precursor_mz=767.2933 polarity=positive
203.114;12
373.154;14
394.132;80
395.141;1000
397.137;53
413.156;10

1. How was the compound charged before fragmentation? [2M+Na]+
2. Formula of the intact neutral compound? C20H24N2O3S
3. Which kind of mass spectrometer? Bruker timsTOF Pro 2
4. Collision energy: 20/40/60 eV combined
5. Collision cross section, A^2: 286.1
